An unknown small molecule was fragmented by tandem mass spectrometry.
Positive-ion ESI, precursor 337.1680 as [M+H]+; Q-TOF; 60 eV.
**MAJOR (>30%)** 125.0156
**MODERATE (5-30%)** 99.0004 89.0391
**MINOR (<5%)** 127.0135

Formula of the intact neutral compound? C18H25ClN2O2. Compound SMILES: O=C(C1CCCOC1)N1CCCN(Cc2ccc(Cl)cc2)CC1.
